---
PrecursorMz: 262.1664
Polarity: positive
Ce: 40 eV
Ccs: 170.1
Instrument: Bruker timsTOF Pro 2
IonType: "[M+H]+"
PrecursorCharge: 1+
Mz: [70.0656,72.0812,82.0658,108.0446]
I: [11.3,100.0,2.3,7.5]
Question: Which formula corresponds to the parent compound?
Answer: C13H19N5O
Question: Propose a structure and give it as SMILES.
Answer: CN(C)CCn1cc(NC(=O)c2cccn2C)cn1
Question: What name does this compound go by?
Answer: N-{1-[2-(dimethylamino)ethyl]-1H-pyrazol-4-yl}-1-methyl-1H-pyrrole-2-carboxamide
